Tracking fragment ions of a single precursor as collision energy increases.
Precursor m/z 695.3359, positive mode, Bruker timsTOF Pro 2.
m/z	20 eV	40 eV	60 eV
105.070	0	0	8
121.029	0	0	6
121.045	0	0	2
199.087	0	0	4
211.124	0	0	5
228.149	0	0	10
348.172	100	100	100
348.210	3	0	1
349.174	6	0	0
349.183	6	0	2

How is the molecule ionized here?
[2M+H]+
Which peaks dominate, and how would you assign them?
348.172 C21H22N3O2+
Chemical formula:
C21H21N3O2
Top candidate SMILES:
O=C(c1cccc(O)c1)N1CCc2c(ncn2CCc2ccccc2)C1
